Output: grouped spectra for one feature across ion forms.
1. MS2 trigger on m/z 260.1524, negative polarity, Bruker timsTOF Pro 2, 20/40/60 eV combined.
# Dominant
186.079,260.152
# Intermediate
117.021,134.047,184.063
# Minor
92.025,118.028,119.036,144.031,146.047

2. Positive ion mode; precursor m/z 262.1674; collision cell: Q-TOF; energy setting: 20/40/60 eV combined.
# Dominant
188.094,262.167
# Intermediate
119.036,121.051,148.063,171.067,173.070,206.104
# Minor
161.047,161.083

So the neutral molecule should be 261.1597 from 260.1524 as [M-H]-; 261.1601 from 262.1674 as [M+H]+.
{"formula": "C13H19N5O", "fragments": "from the [M-H]- precursor, 186.079 C9H8N5-; 184.063 C9H6N5-; 144.031 C6H2N5-; 134.047 C5H4N5-; 117.021 C5HN4-", "name": "6-[3-(2-methylpropoxy)pyrrolidin-1-yl]-7H-purine", "smiles": "CC(C)COC1CCN(c2ncnc3nc[nH]c23)C1"}
